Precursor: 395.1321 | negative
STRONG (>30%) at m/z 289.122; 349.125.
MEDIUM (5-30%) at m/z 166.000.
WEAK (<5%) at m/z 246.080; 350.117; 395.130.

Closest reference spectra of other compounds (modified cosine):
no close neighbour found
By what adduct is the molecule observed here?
[M+HCOO]-
What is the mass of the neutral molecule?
350.1334
What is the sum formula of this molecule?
C14H26N2O4S2
Which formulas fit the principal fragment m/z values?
349.125 C14H25N2O4S2-; 289.122 C12H21N2O4S-; 166.000 C4H8NO2S2-
Parent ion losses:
CH2O2 (formic acid from the adduct) to 349.125
functional_groups:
amide; sulfonamide; thioether
Annotated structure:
CC1CCC(CCC(=O)NCCS(=O)(=O)N2CCSCC2)O1
Instrument:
Bruker timsTOF Pro 2
CE:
20 eV
CCS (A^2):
203.7
